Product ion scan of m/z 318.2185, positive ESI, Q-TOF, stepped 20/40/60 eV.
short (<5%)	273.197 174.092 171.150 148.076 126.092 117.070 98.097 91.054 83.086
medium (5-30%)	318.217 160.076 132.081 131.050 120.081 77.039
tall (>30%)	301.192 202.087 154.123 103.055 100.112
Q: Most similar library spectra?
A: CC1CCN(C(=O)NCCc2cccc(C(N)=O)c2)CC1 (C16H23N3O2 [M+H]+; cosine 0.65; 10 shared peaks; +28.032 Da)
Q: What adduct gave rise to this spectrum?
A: [M+H]+
Q: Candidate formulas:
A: C18H27N3O2 (+2.8 ppm), C17H32ClNO2 (-2.9 ppm), C8H25F2N9O2 (+4.1 ppm), C11H24FN9O (+7.7 ppm); 13 CHNOPSFCl formulas within 10 ppm
Q: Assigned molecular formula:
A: C18H27N3O2
Q: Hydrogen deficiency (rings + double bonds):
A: 7
Q: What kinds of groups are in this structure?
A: amide; primary amine; benzene ring; piperidine
Q: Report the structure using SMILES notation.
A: CC1CCCN(C(=O)CCNC(=O)C(C)(N)c2ccccc2)C1
